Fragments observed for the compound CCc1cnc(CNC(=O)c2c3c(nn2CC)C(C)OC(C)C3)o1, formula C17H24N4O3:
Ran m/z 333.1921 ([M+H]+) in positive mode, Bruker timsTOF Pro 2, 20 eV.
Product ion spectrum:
110.0603 -- 15.1 C6H8NO+ | 127.0873 -- 4.8 C6H11N2O+ | 161.1084 -- 2.1 C10H13N2+ | 163.0872 -- 10.6 C9H11N2O+ | 163.1237 -- 3.3 C10H15N2+ | 181.1341 -- 4.1 C10H17N2O+ | 189.1030 -- 49.6 C11H13N2O+ | 206.1290 -- 2.8 C11H16N3O+ | 207.1138 -- 100.0 C11H15N2O2+ | 286.1552 -- 2.0 C16H20N3O2+ | 289.1657 -- 2.7 C15H21N4O2+ | 315.1821 -- 65.4 C17H23N4O2+ | 333.1922 -- 51.0 C17H25N4O3+
Collision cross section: 186.5
